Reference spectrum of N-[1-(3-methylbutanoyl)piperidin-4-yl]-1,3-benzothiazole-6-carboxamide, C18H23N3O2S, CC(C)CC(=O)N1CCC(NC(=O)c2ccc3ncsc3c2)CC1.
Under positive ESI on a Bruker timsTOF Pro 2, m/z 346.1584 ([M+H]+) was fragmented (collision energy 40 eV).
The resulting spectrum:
productMz = np.array([84.0811,134.0065,162.0015,179.0281,245.0757,262.1015])
intensity = np.array([85,125,999,22,23,83])
label = ["C5H10N+","C7H4NS+","C8H4NOS+","C8H7N2OS+","C13H13N2OS+","C13H16N3OS+"]
Ion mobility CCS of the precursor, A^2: 189.5
